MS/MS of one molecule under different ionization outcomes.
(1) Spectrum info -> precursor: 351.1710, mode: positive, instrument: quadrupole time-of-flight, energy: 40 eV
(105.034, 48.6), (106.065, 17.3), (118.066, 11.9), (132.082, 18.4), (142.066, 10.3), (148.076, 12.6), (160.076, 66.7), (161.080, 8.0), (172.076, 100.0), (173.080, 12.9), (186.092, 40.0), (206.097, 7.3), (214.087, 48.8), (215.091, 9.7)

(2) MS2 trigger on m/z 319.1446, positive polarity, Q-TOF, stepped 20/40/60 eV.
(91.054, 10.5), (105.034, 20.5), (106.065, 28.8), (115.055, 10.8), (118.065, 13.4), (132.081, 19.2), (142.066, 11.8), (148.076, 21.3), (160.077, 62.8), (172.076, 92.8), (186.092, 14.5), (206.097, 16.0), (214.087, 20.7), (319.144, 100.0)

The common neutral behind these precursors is 350.1637 from 351.1710 as [M+H]+; 350.1635 from 319.1446 as [M+H-CH3OH]+.
formula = C21H22N2O3
fragments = from the [M+H]+ precursor, 214.087 C13H12NO2+, 186.092 C12H12NO+, 172.076 C11H10NO+, 160.076 C10H10NO+, 105.034 C7H5O+
smiles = COCc1ccccc1NC(=O)CCCc1ncc(-c2ccccc2)o1
name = N-[2-(methoxymethyl)phenyl]-4-(5-phenyl-1,3-oxazol-2-yl)butanamide
